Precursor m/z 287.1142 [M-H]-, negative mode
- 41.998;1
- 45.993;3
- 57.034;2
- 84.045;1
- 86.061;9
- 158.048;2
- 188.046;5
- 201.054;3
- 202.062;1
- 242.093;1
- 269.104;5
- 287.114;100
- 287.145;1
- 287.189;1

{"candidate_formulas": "C10H20F3N2O2P (+0.1 ppm), C10H21FO8 (-2.0 ppm), C14H16N4O3 (-2.7 ppm), C13H24Cl2F2 (-2.9 ppm); 15 CHNOPSFCl formulas within 5 ppm", "formula": "C14H16N4O3", "smiles": "CC(C)(CNc1ccnc2c([N+](=O)[O-])cccc12)C(N)=O", "instrument": "Orbitrap ID-X", "collision_energy": "merged NCE 20/45/60"}
